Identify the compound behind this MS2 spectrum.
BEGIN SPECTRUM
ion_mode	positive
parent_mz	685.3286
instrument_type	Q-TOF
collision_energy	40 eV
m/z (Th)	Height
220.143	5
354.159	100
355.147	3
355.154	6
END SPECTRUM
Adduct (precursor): [2M+Na]+. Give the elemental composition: C18H22FN3O2. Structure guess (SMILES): Cn1cc(C2CCCN2C(=O)CCCOc2ccccc2F)cn1.
